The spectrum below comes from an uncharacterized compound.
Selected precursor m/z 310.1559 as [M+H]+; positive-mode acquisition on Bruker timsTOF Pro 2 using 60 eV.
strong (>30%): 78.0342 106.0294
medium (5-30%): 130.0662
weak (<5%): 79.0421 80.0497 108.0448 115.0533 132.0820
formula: C18H19N3O2
smiles: CCNC(=O)C1Cc2ccccc2CN1C(=O)c1cccnc1
